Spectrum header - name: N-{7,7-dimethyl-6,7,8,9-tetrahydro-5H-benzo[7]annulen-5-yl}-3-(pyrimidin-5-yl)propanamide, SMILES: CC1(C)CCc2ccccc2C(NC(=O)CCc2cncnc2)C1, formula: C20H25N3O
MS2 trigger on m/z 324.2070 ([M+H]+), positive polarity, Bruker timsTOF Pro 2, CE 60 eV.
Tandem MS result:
117.070 100 C9H9+
91.055 61 C7H7+
115.055 58 C9H7+
131.086 38 C10H11+
135.056 25 C7H7N2O+
107.061 18 C6H7N2+
94.053 8 C5H6N2+
129.070 8 C10H9+
80.050 7 C5H6N+
83.061 4
108.044 3
152.082 3 C7H10N3O+
125.071 2
81.044 2 C4H5N2+
Collision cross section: 176.6
